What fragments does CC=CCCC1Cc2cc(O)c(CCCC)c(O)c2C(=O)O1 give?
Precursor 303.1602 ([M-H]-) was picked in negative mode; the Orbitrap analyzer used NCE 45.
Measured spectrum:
161.060 | 28 C10H9O2-; 161.097 | 13 C11H13O-; 191.107 | 11 C12H15O2-; 201.055 | 10 C12H9O3-; 205.050 | 29 C11H9O4-; 205.086 | 15 C12H13O3-; 259.169 | 29 C17H23O2-; 303.159 | 100 C18H23O4-
